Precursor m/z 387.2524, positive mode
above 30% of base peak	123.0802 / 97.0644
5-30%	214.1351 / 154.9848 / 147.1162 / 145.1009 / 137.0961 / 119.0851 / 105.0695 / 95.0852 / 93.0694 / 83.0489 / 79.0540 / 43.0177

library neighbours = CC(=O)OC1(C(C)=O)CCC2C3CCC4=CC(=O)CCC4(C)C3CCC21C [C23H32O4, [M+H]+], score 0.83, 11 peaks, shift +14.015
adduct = [M+H]+
candidate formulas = C24H34O4 (-1.5 ppm), C17H31FN6O3 (+2.5 ppm), C19H37F3O2S (-3.9 ppm), C25H30N4 (-5.0 ppm); 21 CHNOPSFCl formulas within 5 ppm
formula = C24H34O4
fragments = 123.0802 C8H11O+, 105.0695 C8H9+, 97.0644 C6H9O+
smiles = CC(=O)OC1(C(C)=O)CCC2C3CC(C)C4=CC(=O)CCC4(C)C3CCC21C
name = Medroxyprogesterone Acetate,(S)
instrument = Orbitrap ID-X
collision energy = NCE 60%
